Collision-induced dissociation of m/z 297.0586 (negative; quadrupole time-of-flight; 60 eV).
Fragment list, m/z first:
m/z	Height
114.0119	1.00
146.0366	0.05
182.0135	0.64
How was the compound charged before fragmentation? [M-H]-
Q: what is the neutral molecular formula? C12H15ClN4OS
Propose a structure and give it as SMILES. CC(C)Cc1nnc(NC(=O)c2cc(Cl)cn2C)s1
